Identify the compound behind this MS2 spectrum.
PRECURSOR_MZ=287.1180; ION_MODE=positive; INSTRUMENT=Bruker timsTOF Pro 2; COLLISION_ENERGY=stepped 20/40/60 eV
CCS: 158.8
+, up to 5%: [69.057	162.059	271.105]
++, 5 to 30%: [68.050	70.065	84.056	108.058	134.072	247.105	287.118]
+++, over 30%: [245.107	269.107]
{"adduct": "[M+H]+", "formula": "C11H18N4O3S", "smiles": "CCS(=O)(=O)N1CCC(n2ccc(NC(C)=O)n2)C1"}
